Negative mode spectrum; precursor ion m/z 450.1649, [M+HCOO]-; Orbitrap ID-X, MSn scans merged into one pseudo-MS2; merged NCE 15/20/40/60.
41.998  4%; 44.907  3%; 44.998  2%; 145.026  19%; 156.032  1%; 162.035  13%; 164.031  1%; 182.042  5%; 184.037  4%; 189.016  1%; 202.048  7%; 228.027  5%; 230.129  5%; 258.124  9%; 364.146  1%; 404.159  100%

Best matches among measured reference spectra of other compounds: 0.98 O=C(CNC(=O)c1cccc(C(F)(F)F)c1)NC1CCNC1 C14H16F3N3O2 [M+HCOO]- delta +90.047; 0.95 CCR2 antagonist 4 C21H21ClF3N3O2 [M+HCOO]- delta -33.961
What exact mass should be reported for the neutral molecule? 405.1664
Q: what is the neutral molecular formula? C21H22F3N3O2
Give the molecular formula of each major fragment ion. 404.159 C21H21F3N3O2-; 258.124 C14H16N3O2-; 230.129 C13H16N3O-; 41.998 CNO-
What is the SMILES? O=C(CNC(=O)c1cccc(C(F)(F)F)c1)NC1CCN(Cc2ccccc2)C1
